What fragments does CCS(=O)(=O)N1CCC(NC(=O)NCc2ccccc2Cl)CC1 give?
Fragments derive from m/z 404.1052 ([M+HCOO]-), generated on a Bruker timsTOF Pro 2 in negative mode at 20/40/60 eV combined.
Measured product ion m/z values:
>30%: 191.0855 [C7H15N2O2S-], 358.1001 [C15H21ClN3O3S-], 404.1056
5-30%: 93.0013 [C2H5O2S-]
<5%: 63.9637 [O2S-], 163.0537
Ion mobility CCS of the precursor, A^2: 194.3
